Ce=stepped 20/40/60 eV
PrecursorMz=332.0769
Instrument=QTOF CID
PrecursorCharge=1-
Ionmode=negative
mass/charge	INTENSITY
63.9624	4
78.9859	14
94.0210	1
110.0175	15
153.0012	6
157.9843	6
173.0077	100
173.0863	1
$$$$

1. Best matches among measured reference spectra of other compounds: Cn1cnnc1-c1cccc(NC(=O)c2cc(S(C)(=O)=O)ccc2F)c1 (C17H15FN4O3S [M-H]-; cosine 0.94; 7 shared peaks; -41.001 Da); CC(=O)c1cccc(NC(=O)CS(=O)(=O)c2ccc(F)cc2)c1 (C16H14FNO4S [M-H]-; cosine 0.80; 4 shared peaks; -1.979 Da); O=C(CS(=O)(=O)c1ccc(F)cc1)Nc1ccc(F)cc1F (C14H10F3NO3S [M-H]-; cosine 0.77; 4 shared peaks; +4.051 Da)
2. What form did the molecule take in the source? [M-H]-
3. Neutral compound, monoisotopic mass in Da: 333.0835
4. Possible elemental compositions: C17H16FNO3S (+2.1 ppm), C9H12F5N5O3 (-5.6 ppm), C17H13F2NO4 (+8.7 ppm); 75 CHNOPSFCl formulas within 10 ppm
5. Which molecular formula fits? C17H16FNO3S
6. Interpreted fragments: 173.0077 C7H6FO2S-; 153.0012 C7H5O2S-; 78.9859 CH3O2S-
7. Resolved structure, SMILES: CS(=O)(=O)c1ccc(F)c(C(=O)NCC2Cc3ccccc32)c1
